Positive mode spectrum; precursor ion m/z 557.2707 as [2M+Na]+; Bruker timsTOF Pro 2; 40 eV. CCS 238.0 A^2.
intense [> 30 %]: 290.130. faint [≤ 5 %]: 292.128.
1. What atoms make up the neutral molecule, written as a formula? C13H21N3OS
